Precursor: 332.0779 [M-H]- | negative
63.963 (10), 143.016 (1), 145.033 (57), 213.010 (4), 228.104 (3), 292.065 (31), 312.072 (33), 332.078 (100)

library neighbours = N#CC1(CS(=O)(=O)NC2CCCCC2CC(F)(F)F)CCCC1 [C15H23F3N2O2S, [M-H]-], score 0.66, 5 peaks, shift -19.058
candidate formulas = C14H17F2NO4S (+1.6 ppm), C10H16N5O6P (+4.1 ppm), C14H21Cl2N3S (+5.6 ppm), C14H18ClF2N3S (-7.9 ppm), C8H18Cl2FN7O2 (-9.4 ppm); 73 CHNOPSFCl formulas within 10 ppm
formula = C14H17F2NO4S
precursor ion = C14H16F2NO4S-
fragments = 312.072 C14H15FNO4S-, 292.065 C14H14NO4S-, 213.010 C8H7NO4S-, 145.033 C6H9O2S-, 63.963 O2S-
neutral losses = FH (hydrogen fluoride) to 312.072
rdbe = 6
smiles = O=S(=O)(CC(F)(F)CC1CC1)NCc1ccc2c(c1)OCO2
name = N-[(1,3-dioxaindan-5-yl)methyl]-3-cyclopropyl-2,2-difluoropropane-1-sulfonamide
instrument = Bruker timsTOF Pro 2
collision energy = 20 eV
ccs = 175.1
